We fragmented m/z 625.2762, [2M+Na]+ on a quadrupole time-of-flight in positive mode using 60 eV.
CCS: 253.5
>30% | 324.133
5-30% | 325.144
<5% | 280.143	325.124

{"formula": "C16H19N3O3", "smiles": "CC(C(=O)O)c1cccc(NC(=O)c2ccn(C(C)C)n2)c1"}
